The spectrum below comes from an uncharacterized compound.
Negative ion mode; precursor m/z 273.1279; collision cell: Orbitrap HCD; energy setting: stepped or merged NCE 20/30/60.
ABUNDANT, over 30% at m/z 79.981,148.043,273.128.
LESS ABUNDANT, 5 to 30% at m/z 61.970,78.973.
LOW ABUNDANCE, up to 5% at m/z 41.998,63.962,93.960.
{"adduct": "[M-H]-", "neutral_mass": "274.1351", "precursor_ion": "C12H21N2O3S-", "fragments": "148.043 C5H10NO2S-, 79.981 H2NO2S-, 78.973 HNO2S-, 61.970 NOS-", "formula": "C12H22N2O3S", "rdbe": "3", "name": "1-(cyclopentanesulfonyl)-3-(cyclopentylmethyl)urea", "smiles": "O=C(NCC1CCCC1)NS(=O)(=O)C1CCCC1"}
